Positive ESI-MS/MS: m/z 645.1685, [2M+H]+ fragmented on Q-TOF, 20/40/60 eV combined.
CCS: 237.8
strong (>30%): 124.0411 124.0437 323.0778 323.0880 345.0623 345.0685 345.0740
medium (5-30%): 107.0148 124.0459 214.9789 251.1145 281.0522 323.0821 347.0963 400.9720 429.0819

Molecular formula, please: C12H16F2N2O4S
Structure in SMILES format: CS(=O)(=O)CCNC(=O)NCCOc1ccc(F)cc1F
